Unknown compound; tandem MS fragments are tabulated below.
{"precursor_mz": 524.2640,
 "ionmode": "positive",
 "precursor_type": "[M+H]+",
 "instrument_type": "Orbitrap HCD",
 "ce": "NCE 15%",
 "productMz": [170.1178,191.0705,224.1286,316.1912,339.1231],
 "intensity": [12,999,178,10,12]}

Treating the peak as [M+H]+ leaves a neutral of 524.2640 - 1.0073 = 523.2567 Da.
How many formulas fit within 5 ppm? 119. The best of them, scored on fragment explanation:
C28H39F2NO4S -0.1 ppm, 100%
C30H37NO7 -0.5 ppm, 100%
C21H39FN5O7P -0.7 ppm, 100%
C23H37N7O5S -1.8 ppm, 100%
Coverage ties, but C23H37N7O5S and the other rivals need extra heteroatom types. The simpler C30H37NO7 is right (-0.5 ppm; RDBE 13).
Assigned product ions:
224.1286 C12H18NO3+, loss of C18H20O4
191.0705 C11H11O3+, loss of C19H27NO4
Top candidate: TML-6, C30H37NO7, SMILES CCN(CC)C(=O)CC(C)(C(=O)C=Cc1ccc(OC)c(OC)c1)C(=O)C=Cc1ccc(OC)c(OC)c1
